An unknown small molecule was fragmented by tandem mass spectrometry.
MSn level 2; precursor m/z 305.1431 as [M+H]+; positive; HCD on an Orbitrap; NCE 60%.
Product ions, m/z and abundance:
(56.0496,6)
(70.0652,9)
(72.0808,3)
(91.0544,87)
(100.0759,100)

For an [M+H]+ ion, the uncharged species has mass 305.1431 - 1.0073 = 304.1358 Da.
Formula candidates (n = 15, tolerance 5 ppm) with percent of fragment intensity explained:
C15H20N4OS +0.1 ppm, 100%
C14H22ClFN2O2 +1.4 ppm, 100%
C13H22FN2O3P +2.0 ppm, 100%
C12H21FN4O2S -3.6 ppm, 100%
C12H18F2N4O3 +3.7 ppm, 100%
On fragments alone C15H20N4OS and C12H18F2N4O3 are a draw. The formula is C15H20N4OS (+0.1 ppm, RDBE 8).
Fragments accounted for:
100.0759 C5H10NO+, loss of C10H11N3S; methylene-morpholinium
91.0544 C7H7+, loss of C8H14N4OS; benzyl/tropylium
72.0808 C4H10N+, loss of C11H11N3OS
70.0652 C4H8N+, loss of C11H13N3OS
56.0496 C3H6N+, loss of C12H15N3OS
Best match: 4-(5-Benzylsulfanyl-4-methyl-4H-[1,2,4]triazol-3-ylmethyl)-morpholine (C15H20N4OS), SMILES Cn1c(CN2CCOCC2)nnc1SCc1ccccc1
